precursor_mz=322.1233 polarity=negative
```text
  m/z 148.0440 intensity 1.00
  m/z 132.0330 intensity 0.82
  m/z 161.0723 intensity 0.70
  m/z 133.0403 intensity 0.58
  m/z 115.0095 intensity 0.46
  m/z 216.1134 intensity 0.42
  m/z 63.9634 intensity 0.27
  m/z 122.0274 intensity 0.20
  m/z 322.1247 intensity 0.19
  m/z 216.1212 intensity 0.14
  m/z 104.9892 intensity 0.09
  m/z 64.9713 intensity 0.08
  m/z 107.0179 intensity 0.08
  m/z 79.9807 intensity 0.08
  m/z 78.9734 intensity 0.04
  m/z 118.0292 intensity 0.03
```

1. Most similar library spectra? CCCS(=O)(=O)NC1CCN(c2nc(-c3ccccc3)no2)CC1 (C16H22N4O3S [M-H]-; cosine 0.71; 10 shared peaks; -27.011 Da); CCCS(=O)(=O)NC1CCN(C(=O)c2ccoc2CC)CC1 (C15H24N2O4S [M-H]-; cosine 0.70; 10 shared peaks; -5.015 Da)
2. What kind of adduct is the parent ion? [M-H]-
3. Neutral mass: 323.1304
4. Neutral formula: C15H21N3O3S
5. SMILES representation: CCCS(=O)(=O)NC1CCN(c2nc3ccccc3o2)CC1
6. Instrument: Bruker timsTOF Pro 2
7. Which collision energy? 40 eV
8. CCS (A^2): 181.4
